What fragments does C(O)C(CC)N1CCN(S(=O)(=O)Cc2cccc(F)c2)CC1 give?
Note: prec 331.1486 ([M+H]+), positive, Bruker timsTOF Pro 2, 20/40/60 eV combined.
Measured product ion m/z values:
<peaks>
- 83.029 (rel. 11)
- 98.097 (rel. 4) <C6H12N+>
- 109.045 (rel. 100) <C7H6F+>
- 117.045 (rel. 3)
- 127.123 (rel. 46) <C7H15N2+>
- 145.040 (rel. 17)
- 155.118 (rel. 3) <C8H15N2O+>
- 157.134 (rel. 6) <C8H17N2O+>
- 232.054 (rel. 7)
- 260.049 (rel. 4)
- 267.186 (rel. 4)
- 331.149 (rel. 74) <C15H24FN2O3S+>
</peaks>
